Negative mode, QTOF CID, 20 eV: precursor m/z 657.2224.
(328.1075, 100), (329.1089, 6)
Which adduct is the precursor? [2M-H]-. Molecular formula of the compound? C14H20ClN3O4. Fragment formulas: 328.1075 C14H19ClN3O4-.
